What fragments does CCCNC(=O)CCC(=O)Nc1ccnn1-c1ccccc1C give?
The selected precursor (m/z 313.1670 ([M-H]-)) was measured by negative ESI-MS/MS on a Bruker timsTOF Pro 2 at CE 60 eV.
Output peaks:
M/Z	I	label
65.015	1.00	C3HN2-
106.067	0.05	C7H8N-
112.077	0.14	C6H10NO-
131.061	0.05
